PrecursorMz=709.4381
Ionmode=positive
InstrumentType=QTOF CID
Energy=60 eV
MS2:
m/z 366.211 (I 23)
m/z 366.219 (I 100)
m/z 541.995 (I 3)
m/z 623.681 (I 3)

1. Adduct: [2M+Na]+
2. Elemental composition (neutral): C20H29N3O2
3. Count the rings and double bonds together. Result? 8
